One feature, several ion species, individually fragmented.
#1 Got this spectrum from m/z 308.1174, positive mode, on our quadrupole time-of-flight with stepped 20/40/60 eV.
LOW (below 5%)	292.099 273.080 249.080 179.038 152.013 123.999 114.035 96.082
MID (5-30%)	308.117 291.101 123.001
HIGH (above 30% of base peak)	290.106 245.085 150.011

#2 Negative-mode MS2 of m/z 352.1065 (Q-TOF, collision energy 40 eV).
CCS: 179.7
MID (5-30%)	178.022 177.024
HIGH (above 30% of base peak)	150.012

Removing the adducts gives 307.1101 from 308.1174 as [M+H]+, 307.1083 from 352.1065 as [M+HCOO]-.
Q: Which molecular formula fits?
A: C15H18ClN3O2
Q: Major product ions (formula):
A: from the [M+HCOO]- precursor, 177.024 C9H6ClN2-, 150.012 C8H5ClN-
Q: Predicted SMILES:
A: C1N(Cc2ccc(Cl)cc2C#N)CCCC1(O)CC(N)=O
